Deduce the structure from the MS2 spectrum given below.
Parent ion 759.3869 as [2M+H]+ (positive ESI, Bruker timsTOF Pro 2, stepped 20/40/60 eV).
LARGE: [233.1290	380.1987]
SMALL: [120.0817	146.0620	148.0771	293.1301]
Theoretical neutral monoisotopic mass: 379.1896. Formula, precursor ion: C44H51N6O6+. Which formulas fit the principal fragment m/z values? 380.1987 C22H26N3O3+; 293.1301 C18H17N2O2+; 233.1290 C13H17N2O2+; 120.0817 C8H10N+. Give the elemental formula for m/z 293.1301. C18H17N2O2+. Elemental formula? C22H25N3O3. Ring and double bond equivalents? 12. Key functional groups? amide; aniline nitrogen; benzene ring; morpholine. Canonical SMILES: Cc1c(NCC(=O)N2CCc3ccccc32)cccc1C(=O)N1CCOCC1.
